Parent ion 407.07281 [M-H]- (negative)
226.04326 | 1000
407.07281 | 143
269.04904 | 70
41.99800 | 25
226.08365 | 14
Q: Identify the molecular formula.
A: C21H17ClN4OS
Q: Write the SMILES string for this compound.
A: Nc1c(C(=O)NCCc2ccc(Cl)cc2)sc2nc(-c3ccncc3)ccc12
Q: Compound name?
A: 3-amino-N-[2-(4-chlorophenyl)ethyl]-6-pyridin-4-ylthieno[2,3-b]pyridine-2-carboxamide
Q: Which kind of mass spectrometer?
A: Orbitrap ID-X
Q: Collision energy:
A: 20% (normalized)
